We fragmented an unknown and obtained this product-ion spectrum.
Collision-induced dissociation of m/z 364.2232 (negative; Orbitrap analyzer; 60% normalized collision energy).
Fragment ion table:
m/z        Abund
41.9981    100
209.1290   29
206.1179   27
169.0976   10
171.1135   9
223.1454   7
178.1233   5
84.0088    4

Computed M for [M-H]-: 364.2232 + 1.0073 = 365.2305
Of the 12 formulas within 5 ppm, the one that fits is C19H31N3O4 (-2.7 ppm, RDBE 6).
Product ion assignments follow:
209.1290 C11H17N2O2-, loss of C8H13NO2
206.1179 C12H16NO2-, loss of C7H14N2O2
171.1135 C8H15N2O2-, loss of C11H15NO2
169.0976 C8H13N2O2-, loss of C11H17NO2
41.9981 CNO-, loss of C18H30N2O3; cyanate
ID: CC1CC(C)(C)CC2(C1)NC(=O)N(CC(=O)NC(C)(CO)C1CC1)C2=O  FORMULA: C19H31N3O4
